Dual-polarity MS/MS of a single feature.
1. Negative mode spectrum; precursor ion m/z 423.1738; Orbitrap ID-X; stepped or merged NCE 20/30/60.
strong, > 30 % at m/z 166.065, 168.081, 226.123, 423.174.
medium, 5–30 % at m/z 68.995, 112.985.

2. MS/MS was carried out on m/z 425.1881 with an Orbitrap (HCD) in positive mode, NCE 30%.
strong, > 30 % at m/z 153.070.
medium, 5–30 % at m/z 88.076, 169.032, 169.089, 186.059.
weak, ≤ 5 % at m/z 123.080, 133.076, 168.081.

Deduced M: 424.1811 from 423.1738 as [M-H]-; 424.1808 from 425.1881 as [M+H]+.
Q: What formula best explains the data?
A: C24H28N2O3S
Q: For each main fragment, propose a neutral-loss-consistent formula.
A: from the [M-H]- precursor, 226.123 C15H16NO-
Q: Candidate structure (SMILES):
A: Cc1ccc(S(=O)(=O)NCC(c2cccc3ccccc23)N2CCOCC2)cc1C
